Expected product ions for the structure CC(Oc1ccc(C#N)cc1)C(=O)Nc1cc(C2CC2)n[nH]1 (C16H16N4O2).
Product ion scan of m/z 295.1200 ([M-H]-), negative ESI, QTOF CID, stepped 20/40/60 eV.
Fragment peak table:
strong (>30%): 118.030
medium (5-30%): 90.036 223.099
weak (<5%): 122.072 176.084 295.120
Ion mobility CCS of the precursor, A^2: 177.2
